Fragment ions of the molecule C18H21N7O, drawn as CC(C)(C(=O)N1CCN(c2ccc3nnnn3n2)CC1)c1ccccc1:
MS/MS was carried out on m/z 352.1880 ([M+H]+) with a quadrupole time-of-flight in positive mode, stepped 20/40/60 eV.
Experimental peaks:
# m/z (Th)	Relative	assignment
119.0860	100.0	C9H11+
352.1886	85.6	C18H22N7O+
91.0545	74.5
296.1762	36.0
185.0712	12.4
150.1029	9.2
269.1649	7.4
216.1381	3.4	C14H18NO+
98.0604	3.1	C5H8NO+
79.0542	2.8	C6H7+
121.0760	2.5
206.1150	2.3	C8H12N7+
CCS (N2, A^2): 187.2
